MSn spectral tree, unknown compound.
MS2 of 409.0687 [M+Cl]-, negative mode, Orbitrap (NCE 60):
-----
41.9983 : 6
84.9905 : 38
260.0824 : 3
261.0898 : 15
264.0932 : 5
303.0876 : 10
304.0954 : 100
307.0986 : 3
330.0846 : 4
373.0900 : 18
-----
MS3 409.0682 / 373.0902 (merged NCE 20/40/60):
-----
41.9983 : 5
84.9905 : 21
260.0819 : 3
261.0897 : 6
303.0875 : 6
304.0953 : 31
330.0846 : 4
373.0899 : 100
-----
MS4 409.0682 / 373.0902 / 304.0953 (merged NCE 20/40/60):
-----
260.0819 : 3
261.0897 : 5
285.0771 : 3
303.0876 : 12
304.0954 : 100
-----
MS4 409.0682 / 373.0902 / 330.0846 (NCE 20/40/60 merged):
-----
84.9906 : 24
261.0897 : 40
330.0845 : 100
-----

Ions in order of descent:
C18H13ClF3N4O2-, minus ClH gives C18H12F3N4O2-, minus CHNO gives C17H11F3N3O-
1. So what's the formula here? C18H13F3N4O2
2. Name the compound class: Organoheterocyclic compounds > Diazines > Pyrimidines and pyrimidine derivatives
3. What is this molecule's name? GNF-2
4. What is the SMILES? NC(=O)c1cccc(-c2cc(Nc3ccc(OC(F)(F)F)cc3)ncn2)c1
